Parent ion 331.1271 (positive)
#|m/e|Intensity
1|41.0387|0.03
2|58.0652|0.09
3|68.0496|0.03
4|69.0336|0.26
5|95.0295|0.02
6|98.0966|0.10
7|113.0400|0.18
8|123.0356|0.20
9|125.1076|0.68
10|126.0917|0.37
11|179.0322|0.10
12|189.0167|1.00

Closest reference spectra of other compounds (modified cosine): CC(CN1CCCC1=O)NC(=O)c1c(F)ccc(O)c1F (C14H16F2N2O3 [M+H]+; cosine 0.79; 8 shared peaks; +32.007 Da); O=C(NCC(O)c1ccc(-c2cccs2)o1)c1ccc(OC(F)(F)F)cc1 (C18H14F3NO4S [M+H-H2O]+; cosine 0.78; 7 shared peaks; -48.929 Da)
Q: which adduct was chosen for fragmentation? [M+H]+
Computed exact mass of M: 330.1191
Which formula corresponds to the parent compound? C15H17F3N2O3
Annotate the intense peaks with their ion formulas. 189.0167 C8H4F3O2+; 126.0917 C7H12NO+; 125.1076 C7H13N2+; 98.0966 C6H12N+; 69.0336 C4H5O+
Candidate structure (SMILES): CC(CN1CCCC1=O)NC(=O)c1ccc(OC(F)(F)F)cc1
Instrument: Orbitrap ID-X
Collision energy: NCE 60%
